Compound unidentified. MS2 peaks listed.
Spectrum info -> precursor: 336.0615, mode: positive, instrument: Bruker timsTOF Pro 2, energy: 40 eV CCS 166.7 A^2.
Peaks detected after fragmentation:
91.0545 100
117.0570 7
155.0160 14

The [M+H]+ assignment implies a neutral mass of 336.0615 - 1.0073 = 335.0542 Da.
Tolerance 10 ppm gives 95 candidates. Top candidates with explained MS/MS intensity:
C13H5F4N7 -0.1 ppm, 100%
C23H7F2N -1.3 ppm, 100%
C8H11F2N9S2 -1.4 ppm, 100%
C12H12F3N3O3S -2.8 ppm, 100%
In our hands C12H12F3N3O3S and C13H5F4N7 covered the product ions equally; we went with C12H12F3N3O3S (-2.8 ppm, RDBE 7).
Candidate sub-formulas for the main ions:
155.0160 C7H7O2S+, loss of C5H6F3N3O
91.0545 C7H7+, loss of C5H6F3N3O3S
Putative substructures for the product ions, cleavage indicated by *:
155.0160 *S(=O)(=O)c1ccc(C)cc1
91.0545 *c1ccc(C)cc1
In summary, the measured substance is Cc1ccc(S(=O)(=O)NC(C)c2nc(C(F)(F)F)no2)cc1, of composition C12H12F3N3O3S.
